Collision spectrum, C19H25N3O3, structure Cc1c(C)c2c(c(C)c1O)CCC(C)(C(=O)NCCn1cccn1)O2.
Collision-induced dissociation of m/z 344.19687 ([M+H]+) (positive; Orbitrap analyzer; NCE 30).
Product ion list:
peak_mz I annotation
276.15982 0.249 C16H22NO3+
246.10577 0.026
206.09264 0.048 C10H12N3O2+
205.12248 0.945 C13H17O2+
191.10671 0.065 C12H15O2+
180.11342 0.049 C9H14N3O+
179.08510 0.047
166.09766 0.185 C8H12N3O+
165.09109 0.064 C10H13O2+
112.07571 1.000 C6H10NO+
72.04435 0.192 C3H6NO+
